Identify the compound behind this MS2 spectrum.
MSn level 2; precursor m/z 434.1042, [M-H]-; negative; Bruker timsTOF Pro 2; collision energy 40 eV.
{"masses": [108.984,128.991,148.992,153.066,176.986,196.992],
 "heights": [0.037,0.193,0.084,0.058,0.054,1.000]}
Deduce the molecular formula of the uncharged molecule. C19H19ClFN5O4. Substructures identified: amide, imide, urea, benzene ring, aryl fluoride, aryl chloride. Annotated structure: O=C(CCN1C(=O)NC2(CCCC2)C1=O)NCc1noc(-c2ccc(Cl)cc2F)n1.
